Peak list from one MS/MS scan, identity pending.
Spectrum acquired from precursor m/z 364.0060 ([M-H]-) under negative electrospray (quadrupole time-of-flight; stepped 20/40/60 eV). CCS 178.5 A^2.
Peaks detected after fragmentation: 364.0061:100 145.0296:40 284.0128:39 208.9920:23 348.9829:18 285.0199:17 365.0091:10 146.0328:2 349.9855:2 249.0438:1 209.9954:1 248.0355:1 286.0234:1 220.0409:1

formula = C16H12ClNO5S
smiles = S(=O)(=O)(Nc1cc(Cl)ccc1OC)c1ccc2oc(=O)ccc2c1
name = N-(5-chloro-2-methoxyphenyl)-2-oxo-2H-chromene-6-sulfonamide
